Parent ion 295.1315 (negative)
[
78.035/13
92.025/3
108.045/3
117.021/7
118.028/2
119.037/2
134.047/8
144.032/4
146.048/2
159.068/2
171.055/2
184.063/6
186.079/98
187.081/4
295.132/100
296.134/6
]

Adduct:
[M-H]-
Deduce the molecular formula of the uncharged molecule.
C15H16N6O
SMILES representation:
c1cc(COC2CCN(c3ncnc4nc[nH]c34)C2)ccn1
Annotated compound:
6-{3-[(pyridin-4-yl)methoxy]pyrrolidin-1-yl}-7H-purine
Which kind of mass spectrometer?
Bruker timsTOF Pro 2
CE:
stepped 20/40/60 eV
Collision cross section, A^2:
172.7
